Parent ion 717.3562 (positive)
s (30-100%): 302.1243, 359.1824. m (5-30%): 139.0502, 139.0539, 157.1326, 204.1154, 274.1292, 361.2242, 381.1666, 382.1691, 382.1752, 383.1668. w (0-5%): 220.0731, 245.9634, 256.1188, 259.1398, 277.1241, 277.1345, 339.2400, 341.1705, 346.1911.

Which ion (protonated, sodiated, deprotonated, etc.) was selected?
[2M+H]+
Exact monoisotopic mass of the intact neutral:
358.1753
Which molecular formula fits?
C17H22N6O3
Looking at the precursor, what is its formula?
C34H45N12O6+
Major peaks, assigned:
359.1824 C17H23N6O3+, 302.1243 C14H16N5O3+, 274.1292 C13H16N5O2+, 220.0731 C10H10N3O3+, 139.0502 C6H7N2O2+
Total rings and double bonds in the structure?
10
Translate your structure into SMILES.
c1c(C(=O)NC2CC(=O)N(C3CC3)C2c2ccnn2C)nn(C)c1OC
Instrument:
Bruker timsTOF Pro 2
Energy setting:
20/40/60 eV combined
Collision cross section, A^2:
272.6
